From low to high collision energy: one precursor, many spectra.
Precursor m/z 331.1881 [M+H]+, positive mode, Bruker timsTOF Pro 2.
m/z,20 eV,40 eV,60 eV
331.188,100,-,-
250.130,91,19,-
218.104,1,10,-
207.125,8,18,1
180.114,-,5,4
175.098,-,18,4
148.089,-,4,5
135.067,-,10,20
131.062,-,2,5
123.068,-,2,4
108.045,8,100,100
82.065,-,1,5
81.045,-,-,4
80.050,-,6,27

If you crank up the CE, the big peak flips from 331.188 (C16H23N6O2+) to 108.045 (C6H6NO+).
FRAGMENTS: 250.130 C11H16N5O2+, 218.104 C10H12N5O+, 207.125 C10H15N4O+, 175.098 C9H11N4+, 135.067 C6H7N4+, 108.045 C6H6NO+, 80.050 C5H6N+
FORMULA: C16H22N6O2
SMILES: COC1CC(CNC(=O)c2cccn2C)N(c2cc(N)ncn2)C1
NAME: N-{[(2R,4R)-1-(6-aminopyrimidin-4-yl)-4-methoxypyrrolidin-2-yl]methyl}-1-methyl-1H-pyrrole-2-carboxamide
